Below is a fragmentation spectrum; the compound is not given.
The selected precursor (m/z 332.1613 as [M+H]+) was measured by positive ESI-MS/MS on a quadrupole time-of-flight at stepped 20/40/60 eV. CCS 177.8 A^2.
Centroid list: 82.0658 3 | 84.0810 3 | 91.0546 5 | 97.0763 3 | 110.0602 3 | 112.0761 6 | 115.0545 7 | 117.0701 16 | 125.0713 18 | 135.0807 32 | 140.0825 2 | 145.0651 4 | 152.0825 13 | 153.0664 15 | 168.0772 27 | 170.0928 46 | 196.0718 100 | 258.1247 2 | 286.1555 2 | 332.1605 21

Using [M+H]+, the arithmetic 332.1613 - 1.0073 gives 331.1540 Da for M.
44 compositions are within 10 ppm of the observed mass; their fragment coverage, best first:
C17H21N3O4 +2.5 ppm, 99%
C11H22N7O3P +5.6 ppm, 99%
C10H18FN9O3 +7.1 ppm, 98%
Rather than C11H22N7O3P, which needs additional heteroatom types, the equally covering C17H21N3O4 is selected (+2.5 ppm, RDBE 9).
Explaining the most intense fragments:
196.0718 C8H10N3O3+, loss of C9H12O
170.0928 C7H12N3O2+, loss of C10H10O2
168.0772 C7H10N3O2+, loss of C10H12O2
135.0807 C9H11O+, loss of C8H11N3O3
125.0713 C6H9N2O+, loss of C11H13NO3
The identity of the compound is CC(O)(Cc1ccccc1)C(=O)N1CCC(c2n[nH]c(=O)o2)CC1, formula C17H21N3O4.
